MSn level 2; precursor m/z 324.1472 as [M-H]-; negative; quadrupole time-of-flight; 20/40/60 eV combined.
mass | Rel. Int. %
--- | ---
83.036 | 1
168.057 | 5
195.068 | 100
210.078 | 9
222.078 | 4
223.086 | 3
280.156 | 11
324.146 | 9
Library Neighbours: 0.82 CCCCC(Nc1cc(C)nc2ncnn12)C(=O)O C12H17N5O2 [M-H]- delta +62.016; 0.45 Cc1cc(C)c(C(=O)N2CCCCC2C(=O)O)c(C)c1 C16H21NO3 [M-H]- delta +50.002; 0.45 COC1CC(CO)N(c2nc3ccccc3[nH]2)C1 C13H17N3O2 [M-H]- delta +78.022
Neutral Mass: 325.1539
Formula: C17H19N5O2
Smiles: CCC(C)C(Nc1cc(-c2ccccc2)nc2ncnn12)C(=O)O
